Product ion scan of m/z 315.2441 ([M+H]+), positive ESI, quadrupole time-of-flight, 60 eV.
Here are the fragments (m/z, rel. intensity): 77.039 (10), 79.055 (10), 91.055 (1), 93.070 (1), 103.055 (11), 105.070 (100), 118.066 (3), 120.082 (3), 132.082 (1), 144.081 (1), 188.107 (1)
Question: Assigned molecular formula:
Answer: C20H30N2O
Question: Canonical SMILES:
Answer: CC(NCc1ccccc1CN1CCCC1=O)C1CCCCC1
